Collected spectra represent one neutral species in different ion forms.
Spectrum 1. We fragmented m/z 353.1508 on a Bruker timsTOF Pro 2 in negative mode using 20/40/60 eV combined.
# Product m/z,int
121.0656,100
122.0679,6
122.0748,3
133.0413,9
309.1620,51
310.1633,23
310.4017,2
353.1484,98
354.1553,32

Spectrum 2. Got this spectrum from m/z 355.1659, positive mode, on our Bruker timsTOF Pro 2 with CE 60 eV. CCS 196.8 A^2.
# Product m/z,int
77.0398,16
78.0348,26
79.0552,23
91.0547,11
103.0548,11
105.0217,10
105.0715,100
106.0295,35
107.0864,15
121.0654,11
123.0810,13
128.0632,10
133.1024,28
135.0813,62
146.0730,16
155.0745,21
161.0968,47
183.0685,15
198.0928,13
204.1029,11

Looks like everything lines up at 354.1581 from 353.1508 as [M-H]-, 354.1586 from 355.1659 as [M+H]+ neutral.
Deduce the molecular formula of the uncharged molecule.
C20H22N2O4
Which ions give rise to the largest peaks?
from the [M-H]- precursor, 309.1620 C19H21N2O2-; 133.0413 C7H5N2O-; 122.0748 C8H10O-; 121.0656 C8H9O-
Molecular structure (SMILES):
N1(C(=O)c2ccc(C(=O)O)nc2)CCC(Oc2ccc(C)c(C)c2)CC1
Compound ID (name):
5-[4-(3,4-dimethylphenoxy)piperidine-1-carbonyl]pyridine-2-carboxylic acid
